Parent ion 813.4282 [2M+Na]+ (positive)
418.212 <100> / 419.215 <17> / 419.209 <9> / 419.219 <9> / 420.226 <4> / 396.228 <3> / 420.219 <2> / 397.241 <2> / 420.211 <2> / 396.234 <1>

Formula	C23H29N3O3
Instrument	Bruker timsTOF Pro 2
Collision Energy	40 eV
